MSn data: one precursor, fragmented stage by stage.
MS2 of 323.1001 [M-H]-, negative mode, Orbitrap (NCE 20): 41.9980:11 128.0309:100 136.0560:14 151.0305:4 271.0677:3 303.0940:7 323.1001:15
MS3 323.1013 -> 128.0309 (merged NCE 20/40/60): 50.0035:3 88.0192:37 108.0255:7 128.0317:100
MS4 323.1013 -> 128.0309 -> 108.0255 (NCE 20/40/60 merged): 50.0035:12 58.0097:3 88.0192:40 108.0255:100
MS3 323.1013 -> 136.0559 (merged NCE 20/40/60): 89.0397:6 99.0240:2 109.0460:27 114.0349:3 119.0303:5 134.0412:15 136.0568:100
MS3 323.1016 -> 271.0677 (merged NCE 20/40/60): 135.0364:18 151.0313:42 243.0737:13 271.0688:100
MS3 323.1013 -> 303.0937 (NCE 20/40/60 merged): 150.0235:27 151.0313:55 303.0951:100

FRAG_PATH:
C16H14F3N2O2- -(C10H10FNO2)-> C6H4F2N- -(FH)-> C6H3FN-
C16H14F3N2O2- -(C8H7F2NO2)-> C8H7FN-
C16H14F3N2O2- -(CH5FO)-> C15H9F2N2O-
C16H14F3N2O2- -(FH)-> C16H13F2N2O2-
1. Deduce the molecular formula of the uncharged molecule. C16H15F3N2O2
2. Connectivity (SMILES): COC(CNC(=O)Nc1c(F)cccc1F)c1cccc(F)c1
